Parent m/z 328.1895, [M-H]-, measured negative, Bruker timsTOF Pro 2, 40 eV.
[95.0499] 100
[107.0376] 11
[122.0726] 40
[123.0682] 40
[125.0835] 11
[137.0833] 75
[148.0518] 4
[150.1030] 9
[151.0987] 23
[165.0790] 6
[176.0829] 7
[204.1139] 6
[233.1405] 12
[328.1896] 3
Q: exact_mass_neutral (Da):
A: 329.1964
Q: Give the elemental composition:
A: C16H23N7O
Q: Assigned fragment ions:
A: 137.0833 C6H9N4-, 123.0682 C5H7N4-, 122.0726 C6H8N3-
Q: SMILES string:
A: CCn1nc(NC(=O)C2Cn3c(C)nnc3CN2C)cc1C1CC1
